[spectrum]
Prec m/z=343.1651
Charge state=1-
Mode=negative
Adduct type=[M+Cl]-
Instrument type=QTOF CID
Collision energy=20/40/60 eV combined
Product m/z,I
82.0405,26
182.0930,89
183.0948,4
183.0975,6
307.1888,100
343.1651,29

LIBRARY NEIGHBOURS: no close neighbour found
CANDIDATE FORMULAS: C14H32N2OS2 (+0.3 ppm), C14H24N6O2 (-1.2 ppm), C12H29N4O3P (-6.6 ppm), C18H28O4 (-9.9 ppm); 17 CHNOPSFCl formulas within 10 ppm
FORMULA: C14H24N6O2
PRECURSOR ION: C14H24ClN6O2-
RDBE: 6
GROUPS: amide; tertiary amine; urea; piperidine; pyrazole
SMILES: CC(C)n1nccc1NC(=O)NC1CCN(CC(N)=O)CC1
